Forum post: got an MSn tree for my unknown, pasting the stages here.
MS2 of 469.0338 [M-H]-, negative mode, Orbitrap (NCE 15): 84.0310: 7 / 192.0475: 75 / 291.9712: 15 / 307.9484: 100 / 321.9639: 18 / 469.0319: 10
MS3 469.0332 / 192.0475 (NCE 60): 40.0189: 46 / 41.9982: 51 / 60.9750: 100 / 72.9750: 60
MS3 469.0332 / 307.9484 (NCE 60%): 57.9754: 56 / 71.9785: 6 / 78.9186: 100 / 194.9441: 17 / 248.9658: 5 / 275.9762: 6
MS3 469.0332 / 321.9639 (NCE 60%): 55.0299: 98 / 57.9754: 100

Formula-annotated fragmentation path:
C21H18BrN4O2S-, minus C10H11NO gives C11H7BrN3OS-
C21H18BrN4O2S-, minus C9H9NO gives C12H9BrN3OS-
Formula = C21H19BrN4O2S
Smiles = CC(NC(=O)CSc1nnc(-c2cc3cc(Br)ccc3o2)n1C)c1ccccc1
